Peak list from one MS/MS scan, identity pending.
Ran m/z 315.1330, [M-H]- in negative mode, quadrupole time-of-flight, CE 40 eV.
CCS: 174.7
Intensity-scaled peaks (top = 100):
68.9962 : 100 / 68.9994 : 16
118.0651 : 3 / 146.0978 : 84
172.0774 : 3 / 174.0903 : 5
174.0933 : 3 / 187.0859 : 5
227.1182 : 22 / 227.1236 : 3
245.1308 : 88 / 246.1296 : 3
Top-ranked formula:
C15H19F3N2O2
Substructure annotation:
amide, alcohol, trifluoromethyl
Proposed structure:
CN(CC(O)C(F)(F)F)C(=O)c1cc(C2CC2)[nH]c1C1CC1
